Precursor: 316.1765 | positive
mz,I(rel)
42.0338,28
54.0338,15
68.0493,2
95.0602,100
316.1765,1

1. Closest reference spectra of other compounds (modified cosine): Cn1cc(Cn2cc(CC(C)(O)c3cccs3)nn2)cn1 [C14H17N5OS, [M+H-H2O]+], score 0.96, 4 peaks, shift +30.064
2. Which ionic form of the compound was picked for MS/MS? [M+H]+
3. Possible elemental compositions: C16H21N5O2 (-1.0 ppm), C11H22ClN9 (+1.8 ppm), C15H25NO6 (+3.3 ppm), C13H27F2NO3S (+4.0 ppm), C10H27Cl2N7 (-4.0 ppm); 12 CHNOPSFCl formulas within 5 ppm
4. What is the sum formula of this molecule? C16H21N5O2
5. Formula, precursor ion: C16H22N5O2+
6. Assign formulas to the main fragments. 95.0602 C5H7N2+; 54.0338 C3H4N+; 42.0338 C2H4N+
7. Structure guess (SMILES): CN(Cc1cnn(C)c1)C(=O)c1cc(N2CCOCC2)ccn1
8. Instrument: Orbitrap ID-X, MSn scans merged into one pseudo-MS2
9. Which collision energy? NCE 20/30/40/60 merged
